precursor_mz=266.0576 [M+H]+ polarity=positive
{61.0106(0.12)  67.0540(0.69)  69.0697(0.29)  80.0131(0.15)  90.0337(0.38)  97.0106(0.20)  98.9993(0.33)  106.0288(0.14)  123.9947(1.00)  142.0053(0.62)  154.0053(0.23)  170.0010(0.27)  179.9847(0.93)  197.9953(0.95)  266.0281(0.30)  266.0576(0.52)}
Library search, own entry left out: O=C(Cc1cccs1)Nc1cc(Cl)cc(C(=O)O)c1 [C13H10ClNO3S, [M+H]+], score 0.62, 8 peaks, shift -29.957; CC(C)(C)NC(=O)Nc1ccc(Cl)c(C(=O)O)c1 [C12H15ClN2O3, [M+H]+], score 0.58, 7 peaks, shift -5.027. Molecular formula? C13H12ClNO3. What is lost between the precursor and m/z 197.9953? C5H8. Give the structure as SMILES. c1c(NC(=O)C2CC=CC2)ccc(C(=O)O)c1Cl. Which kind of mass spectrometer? Orbitrap ID-X, MSn scans merged into one pseudo-MS2. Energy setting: NCE 20/30/40/60 merged.
